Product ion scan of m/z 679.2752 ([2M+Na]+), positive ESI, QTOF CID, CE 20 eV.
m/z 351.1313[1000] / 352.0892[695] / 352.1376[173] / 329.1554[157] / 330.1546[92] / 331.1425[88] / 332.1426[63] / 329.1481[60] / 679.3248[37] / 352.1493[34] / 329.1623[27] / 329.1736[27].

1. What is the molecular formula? C18H20N2O4
2. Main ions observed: 351.1313 C18H20N2NaO4+
